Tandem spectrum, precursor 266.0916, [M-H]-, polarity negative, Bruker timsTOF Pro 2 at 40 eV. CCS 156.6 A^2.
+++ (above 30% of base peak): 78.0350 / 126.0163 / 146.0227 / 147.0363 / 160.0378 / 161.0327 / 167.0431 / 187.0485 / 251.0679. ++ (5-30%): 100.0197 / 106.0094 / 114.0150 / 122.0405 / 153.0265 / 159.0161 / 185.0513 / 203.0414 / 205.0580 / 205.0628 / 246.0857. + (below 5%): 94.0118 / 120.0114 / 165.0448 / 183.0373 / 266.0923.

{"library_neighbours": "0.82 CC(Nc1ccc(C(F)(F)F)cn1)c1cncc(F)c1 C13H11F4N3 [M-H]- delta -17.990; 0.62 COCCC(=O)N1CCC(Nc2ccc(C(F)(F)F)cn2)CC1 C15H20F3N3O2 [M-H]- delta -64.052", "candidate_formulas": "C13H12F3N3 (+2.0 ppm), C7H17N5O4S (-4.7 ppm), C12H17ClF3N (-4.8 ppm), C10H19ClFN3S (+6.2 ppm), C10H13N5O4 (+7.9 ppm); 19 CHNOPSFCl formulas within 10 ppm", "formula": "C13H12F3N3", "fragments": "251.0679 C12H8F3N3-; 187.0485 C8H6F3N2-; 167.0431 C8H5F2N2-; 161.0327 C6H4F3N2-; 78.0350 C5H4N-", "smiles": "CC(Nc1ccc(C(F)(F)F)cn1)c1ccncc1"}
